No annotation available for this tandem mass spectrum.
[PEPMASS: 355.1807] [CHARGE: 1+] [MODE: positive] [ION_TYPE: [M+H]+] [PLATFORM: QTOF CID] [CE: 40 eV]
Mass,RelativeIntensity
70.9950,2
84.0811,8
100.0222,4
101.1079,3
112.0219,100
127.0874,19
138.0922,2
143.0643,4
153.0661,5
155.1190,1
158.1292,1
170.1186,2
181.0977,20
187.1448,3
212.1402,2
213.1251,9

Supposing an [M+H]+ ion, M works out to 355.1807 - 1.0073 = 354.1734 Da.
49 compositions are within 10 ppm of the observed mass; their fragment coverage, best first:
C16H26N4O3S +2.4 ppm, 100%
C11H27ClN8OS +4.8 ppm, 100%
C10H27N8O2PS +5.3 ppm, 100%
C11H24F2N8OS -7.8 ppm, 100%
Candidate C16H26N4O3S preferred (+2.4 ppm, RDBE 6); candidates such as C11H27ClN8OS achieve the same coverage only with more heteroatom kinds.
Fragment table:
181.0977 C9H13N2O2+, loss of C7H14N2OS
153.0661 C7H9N2O2+, loss of C9H18N2OS
143.0643 C6H11N2S+, loss of C10H16N2O3
127.0874 C6H11N2O+, loss of C10H16N2O2S
112.0219 C5H6NS+, loss of C11H21N3O3
100.0222 C4H6NS+, loss of C12H21N3O3
84.0811 C5H10N+, loss of C11H17N3O3S; tetrahydropyridinium (piperidine type)
Formula C16H26N4O3S - structure COCCC(=O)N1CCC(NC(=O)N(C)Cc2cnc(C)s2)CC1.
